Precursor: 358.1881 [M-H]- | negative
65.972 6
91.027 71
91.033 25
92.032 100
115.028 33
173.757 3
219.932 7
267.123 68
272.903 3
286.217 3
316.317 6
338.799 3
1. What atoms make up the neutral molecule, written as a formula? C18H25N5O3
2. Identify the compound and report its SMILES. C1CCCC(c2cc(C(=O)N3CC(OC)CC3c3nnc(C)o3)[nH]n2)C1
3. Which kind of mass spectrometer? Bruker timsTOF Pro 2
4. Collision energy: 60 eV
5. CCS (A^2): 205.7
